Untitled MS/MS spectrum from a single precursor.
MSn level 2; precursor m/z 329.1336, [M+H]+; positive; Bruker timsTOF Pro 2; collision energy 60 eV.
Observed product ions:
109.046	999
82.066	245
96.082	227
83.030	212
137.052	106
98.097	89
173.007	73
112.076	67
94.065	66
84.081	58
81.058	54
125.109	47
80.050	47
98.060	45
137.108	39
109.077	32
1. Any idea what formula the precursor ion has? C15H22FN2O3S+
2. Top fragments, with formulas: 173.007 C7H6FO2S+, 109.046 C7H6F+, 98.097 C6H12N+, 96.082 C6H10N+, 82.066 C5H8N+
3. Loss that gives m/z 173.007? C8H16N2O
4. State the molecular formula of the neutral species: C15H21FN2O3S
5. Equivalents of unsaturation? 6
6. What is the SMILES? C12CN(C)CCC1OCCN2S(=O)(=O)c1c(C)cccc1F
7. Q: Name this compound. 4-(2-fluoro-6-methylbenzenesulfonyl)-6-methyl-octahydro-2H-pyrido[4,3-b][1,4]oxazine
